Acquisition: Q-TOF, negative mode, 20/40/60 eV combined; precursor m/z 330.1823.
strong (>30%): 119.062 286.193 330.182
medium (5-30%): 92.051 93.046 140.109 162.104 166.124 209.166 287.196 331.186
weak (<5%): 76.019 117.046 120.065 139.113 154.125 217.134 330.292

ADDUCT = [M-H]-
NEUTRAL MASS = 331.1896
PRECURSOR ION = C18H24N3O3-
FRAGMENTS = 286.193 C17H24N3O-; 166.124 C10H16NO-; 140.109 C8H14NO-; 119.062 C7H7N2-; 93.046 C5H5N2-
NEUTRAL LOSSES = CO2 (carbon dioxide) to 286.193
FORMULA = C18H25N3O3
RDBE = 8
GROUPS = carboxylic acid, amide, aniline nitrogen, pyridine, piperazine
SMILES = CC(C)(C)C1CC1C(=O)N1CCN(c2ccc(C(=O)O)cn2)CC1
